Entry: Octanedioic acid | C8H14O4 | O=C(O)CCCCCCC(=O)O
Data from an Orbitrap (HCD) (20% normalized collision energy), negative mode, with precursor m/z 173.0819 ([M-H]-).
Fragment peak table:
(83.0498 : 4) "C5H7O-"
(111.0812 : 100) "C7H11O-"
(129.0918 : 6) "C7H13O2-"
(173.0817 : 53) "C8H13O4-"
